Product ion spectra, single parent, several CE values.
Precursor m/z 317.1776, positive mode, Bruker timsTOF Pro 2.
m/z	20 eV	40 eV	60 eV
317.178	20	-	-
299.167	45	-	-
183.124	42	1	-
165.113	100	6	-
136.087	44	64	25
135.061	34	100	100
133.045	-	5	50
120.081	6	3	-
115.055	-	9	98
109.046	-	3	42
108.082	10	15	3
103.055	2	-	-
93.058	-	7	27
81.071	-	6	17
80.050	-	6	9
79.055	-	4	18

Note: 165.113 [C8H13N4+] is the top peak at low CE, replaced by 135.061 [C9H8F+] once the energy is high.
adduct	[M+H]+
fragments	299.167 C17H20FN4+, 183.124 C8H15N4O+, 165.113 C8H13N4+, 136.087 C7H10N3+, 135.061 C9H8F+, 133.045 C9H6F+, 115.055 C9H7+, 109.046 C7H6F+
formula	C17H21FN4O
smiles	OC1(Cc2cn(C3CCc4c(F)cccc43)nn2)CCNCC1
